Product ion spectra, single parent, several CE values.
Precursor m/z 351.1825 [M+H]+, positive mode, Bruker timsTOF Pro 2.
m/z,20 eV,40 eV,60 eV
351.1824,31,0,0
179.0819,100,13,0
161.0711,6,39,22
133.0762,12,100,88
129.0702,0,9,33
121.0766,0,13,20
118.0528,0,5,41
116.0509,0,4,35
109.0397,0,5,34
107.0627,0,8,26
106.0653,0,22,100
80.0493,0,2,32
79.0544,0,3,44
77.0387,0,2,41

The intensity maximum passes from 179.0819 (C9H11N2O2+) at low energy to 106.0653 (C7H8N+) at high energy.
fragments: 179.0819 C9H11N2O2+; 161.0711 C9H9N2O+; 133.0762 C8H9N2+; 129.0702 C10H9+; 121.0766 C7H9N2+; 118.0528 C7H6N2+; 116.0509 C8H6N+; 109.0397 C5H5N2O+
formula: C20H22N4O2
smiles: N#CC1CN(C(=O)c2c[nH]nc2C2CCOCC2)CC1c1ccccc1
